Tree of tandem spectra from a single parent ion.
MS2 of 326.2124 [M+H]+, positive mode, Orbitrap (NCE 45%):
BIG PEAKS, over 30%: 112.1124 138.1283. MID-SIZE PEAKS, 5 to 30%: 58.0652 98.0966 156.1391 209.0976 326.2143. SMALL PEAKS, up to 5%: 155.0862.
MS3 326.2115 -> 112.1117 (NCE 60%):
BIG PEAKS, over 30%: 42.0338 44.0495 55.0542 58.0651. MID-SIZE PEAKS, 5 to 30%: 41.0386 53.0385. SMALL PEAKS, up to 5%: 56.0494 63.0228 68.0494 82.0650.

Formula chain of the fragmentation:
C21H28NO2+ -(C14H14O2)-> C7H14N+
1. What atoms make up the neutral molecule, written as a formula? C21H27NO2
2. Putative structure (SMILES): OC(COc1ccccc1-c1ccccc1)CN1CCCCCC1
